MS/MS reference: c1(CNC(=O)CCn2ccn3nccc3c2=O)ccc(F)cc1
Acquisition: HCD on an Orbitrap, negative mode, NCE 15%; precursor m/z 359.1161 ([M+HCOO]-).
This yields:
abundant (>30%): 44.9976 / 313.1107 [C16H14FN4O2-]. less abundant (5-30%): 134.0355 [C6H4N3O-].
